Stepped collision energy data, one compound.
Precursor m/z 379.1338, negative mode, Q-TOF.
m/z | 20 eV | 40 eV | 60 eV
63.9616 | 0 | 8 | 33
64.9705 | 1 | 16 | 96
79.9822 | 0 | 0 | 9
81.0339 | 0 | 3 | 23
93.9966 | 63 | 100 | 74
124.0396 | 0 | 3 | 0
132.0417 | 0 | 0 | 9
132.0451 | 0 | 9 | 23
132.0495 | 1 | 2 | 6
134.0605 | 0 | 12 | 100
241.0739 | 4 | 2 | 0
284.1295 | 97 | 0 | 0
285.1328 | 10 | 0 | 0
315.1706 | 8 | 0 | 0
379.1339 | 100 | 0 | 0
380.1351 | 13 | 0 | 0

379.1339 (C18H23N2O5S-) rules the low-energy spectrum, and 134.0605 (C8H8NO-) rules the high-energy one.
{"adduct": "[M-H]-", "formula": "C18H24N2O5S", "smiles": "CCCOc1ccc(CNC(=O)c2cc(S(=O)(=O)NC)oc2C)c(C)c1", "name": "2-methyl-N-[(2-methyl-4-propoxyphenyl)methyl]-5-(methylsulfamoyl)furan-3-carboxamide"}
